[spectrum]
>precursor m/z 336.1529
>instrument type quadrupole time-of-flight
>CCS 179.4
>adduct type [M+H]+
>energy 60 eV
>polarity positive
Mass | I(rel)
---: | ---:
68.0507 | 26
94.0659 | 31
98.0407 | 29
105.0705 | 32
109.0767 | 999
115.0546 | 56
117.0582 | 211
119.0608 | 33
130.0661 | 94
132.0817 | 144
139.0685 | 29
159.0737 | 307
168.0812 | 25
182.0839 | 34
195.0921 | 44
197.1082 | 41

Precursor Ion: C17H20F2N3O2+
Fragments: 159.0737 C7H9F2N2+, 119.0608 C7H7N2+, 115.0546 C9H7+
Formula: C17H19F2N3O2
Smiles: Cc1nn(C(F)F)c(C)c1CC(=O)N1CC(CO)c2ccccc21
